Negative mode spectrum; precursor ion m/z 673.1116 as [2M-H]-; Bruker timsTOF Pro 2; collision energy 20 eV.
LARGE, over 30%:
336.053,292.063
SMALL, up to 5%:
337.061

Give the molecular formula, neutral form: C13H14F3NO4S
